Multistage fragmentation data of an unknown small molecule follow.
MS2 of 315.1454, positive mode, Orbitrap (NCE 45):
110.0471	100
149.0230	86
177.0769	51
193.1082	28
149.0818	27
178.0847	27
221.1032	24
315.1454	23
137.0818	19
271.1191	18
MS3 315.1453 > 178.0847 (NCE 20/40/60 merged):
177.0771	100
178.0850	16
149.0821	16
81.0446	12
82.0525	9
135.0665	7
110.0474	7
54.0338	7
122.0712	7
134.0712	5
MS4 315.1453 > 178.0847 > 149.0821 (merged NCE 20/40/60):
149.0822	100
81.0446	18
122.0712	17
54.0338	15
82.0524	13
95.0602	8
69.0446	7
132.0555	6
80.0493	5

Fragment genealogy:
C16H19N4O3+ -(C8H9O2)-> C8H10N4O+ -(CHO)-> C7H9N4+
Question: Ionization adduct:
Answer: [M+H]+
Question: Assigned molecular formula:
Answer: C16H18N4O3
Question: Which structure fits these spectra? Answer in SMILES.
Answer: C1CN(c2ncc(NC(=O)COc3ccccc3)cn2)CCO1
Question: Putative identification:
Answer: N-[2-(MORPHOLIN-4-YL)PYRIMIDIN-5-YL]-2-PHENOXYACETAMIDE
